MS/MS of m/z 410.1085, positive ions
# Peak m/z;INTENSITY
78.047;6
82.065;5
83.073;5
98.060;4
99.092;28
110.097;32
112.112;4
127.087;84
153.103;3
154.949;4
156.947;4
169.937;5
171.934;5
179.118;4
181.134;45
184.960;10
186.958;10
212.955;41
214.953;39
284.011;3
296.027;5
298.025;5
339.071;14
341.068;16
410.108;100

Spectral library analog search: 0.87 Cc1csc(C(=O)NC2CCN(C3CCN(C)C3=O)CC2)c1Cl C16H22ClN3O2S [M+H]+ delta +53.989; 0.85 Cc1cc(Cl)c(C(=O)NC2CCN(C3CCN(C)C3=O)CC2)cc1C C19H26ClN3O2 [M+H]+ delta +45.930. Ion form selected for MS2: [M+H]+. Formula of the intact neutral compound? C18H24BrN3O3. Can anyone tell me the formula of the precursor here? C18H25BrN3O3+. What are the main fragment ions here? 212.955 C8H6BrO2+; 181.134 C10H17N2O+; 127.087 C6H11N2O+; 110.097 C7H12N+; 99.092 C5H11N2+. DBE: 8. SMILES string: COc1ccc(Br)c(C(=O)NC2CCN(C3CCN(C)C3=O)CC2)c1. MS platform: Bruker timsTOF Pro 2. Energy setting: stepped 20/40/60 eV. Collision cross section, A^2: 188.4.
